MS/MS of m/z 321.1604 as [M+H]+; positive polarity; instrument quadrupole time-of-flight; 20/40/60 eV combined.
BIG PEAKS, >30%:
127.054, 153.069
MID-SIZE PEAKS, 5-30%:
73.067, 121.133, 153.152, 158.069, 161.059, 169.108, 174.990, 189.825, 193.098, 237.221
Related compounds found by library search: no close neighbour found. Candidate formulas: C15H23F3N2S (-0.9 ppm), C20H20N2O2 (+2.0 ppm), C10H18F2N8O2 (+3.3 ppm); 34 CHNOPSFCl formulas within 10 ppm. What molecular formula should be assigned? C20H20N2O2. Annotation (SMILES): CC(NC(=O)c1coc(CC2CC2)n1)c1cccc2ccccc12.
